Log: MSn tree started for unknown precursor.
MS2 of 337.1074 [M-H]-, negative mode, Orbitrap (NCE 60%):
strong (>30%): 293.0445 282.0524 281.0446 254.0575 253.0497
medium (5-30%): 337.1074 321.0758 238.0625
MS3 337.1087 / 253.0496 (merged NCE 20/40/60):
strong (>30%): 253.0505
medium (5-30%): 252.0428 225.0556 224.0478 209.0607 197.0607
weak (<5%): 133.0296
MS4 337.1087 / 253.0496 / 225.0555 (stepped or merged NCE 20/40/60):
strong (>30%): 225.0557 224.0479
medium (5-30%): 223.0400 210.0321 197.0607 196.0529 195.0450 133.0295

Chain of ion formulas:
C20H17O5-, minus C5H8O gives C15H9O4-, minus CO gives C14H9O3-
- Composition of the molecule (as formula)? C20H18O5
- Assigned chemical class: Phenylpropanoids and polyketides / Isoflavonoids
- Enter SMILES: CC(C)=CCc1c(O)cc2occ(-c3ccc(O)cc3)c(=O)c2c1O
- Compound: Wighteone
